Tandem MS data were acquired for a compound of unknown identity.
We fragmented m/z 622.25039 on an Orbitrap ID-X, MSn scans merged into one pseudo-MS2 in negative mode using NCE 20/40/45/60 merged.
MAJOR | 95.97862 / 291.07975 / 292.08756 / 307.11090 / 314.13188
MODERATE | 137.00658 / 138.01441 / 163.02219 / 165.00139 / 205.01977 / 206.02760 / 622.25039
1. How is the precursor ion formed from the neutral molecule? [M-H]-
2. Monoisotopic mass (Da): 623.2600
3. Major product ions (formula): 307.11090 C15H19N2O3S-; 291.07975 C14H15N2O3S-; 95.97862 C3N2S-
4. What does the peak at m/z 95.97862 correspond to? C3N2S-
5. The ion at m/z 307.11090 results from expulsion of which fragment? C17H21N3OS
6. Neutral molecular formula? C32H41N5O4S2
7. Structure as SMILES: C(C)(=O)N1CCN(C(=O)c2cc(Sc3cnc(NC(=O)c4ccc(CNC(C)C(C)(C)C)cc4)s3)c(C)cc2OC)CC1
